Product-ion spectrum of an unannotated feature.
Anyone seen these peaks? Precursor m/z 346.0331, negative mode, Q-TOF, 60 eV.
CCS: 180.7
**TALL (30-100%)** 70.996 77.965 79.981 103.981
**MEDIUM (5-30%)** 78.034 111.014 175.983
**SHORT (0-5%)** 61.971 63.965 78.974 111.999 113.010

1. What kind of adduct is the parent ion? [M-H]-
2. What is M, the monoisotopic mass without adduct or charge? 347.0398
3. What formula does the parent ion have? C15H12N3O3S2-
4. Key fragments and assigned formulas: 175.983 C5H6NO2S2-, 79.981 H2NO2S-, 77.965 NO2S-
5. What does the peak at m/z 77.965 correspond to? NO2S-
6. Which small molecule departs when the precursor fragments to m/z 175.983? C10H6N2O
7. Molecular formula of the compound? C15H13N3O3S2
8. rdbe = 11
9. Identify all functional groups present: amide; sulfonamide; benzene ring; pyridine; thiophene
10. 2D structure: Cc1cc(S(N)(=O)=O)sc1C(=O)Nc1ccc2ncccc2c1
